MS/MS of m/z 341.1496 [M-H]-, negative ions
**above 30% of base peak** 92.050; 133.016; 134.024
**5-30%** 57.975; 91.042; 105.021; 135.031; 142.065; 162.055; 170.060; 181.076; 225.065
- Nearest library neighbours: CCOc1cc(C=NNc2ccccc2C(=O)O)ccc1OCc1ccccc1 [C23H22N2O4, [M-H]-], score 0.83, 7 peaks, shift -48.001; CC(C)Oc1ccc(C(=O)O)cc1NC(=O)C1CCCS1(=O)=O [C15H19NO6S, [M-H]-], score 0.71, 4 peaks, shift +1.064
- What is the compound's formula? C19H22N2O4
- Which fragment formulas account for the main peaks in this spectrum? 170.060 C11H8NO-; 134.024 C7H4NO2-; 92.050 C6H6N-
- Identified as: 2-((2E)-2-((3-ethoxy-4-propan-2-yloxyphenyl)methylidene)hydrazinyl)benzoic acid
- Structure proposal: CCOc1cc(C=NNc2ccccc2C(=O)O)ccc1OC(C)C
- MS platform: Orbitrap ID-X
- Which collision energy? 60% (normalized)
